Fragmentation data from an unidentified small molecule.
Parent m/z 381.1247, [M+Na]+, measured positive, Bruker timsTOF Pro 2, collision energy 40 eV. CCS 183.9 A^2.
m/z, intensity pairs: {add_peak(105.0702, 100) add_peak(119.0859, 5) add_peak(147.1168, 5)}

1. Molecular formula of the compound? C19H22N2O3S
2. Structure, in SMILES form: Cc1ccccc1C(NS(=O)(=O)Cc1noc2ccccc12)C(C)C
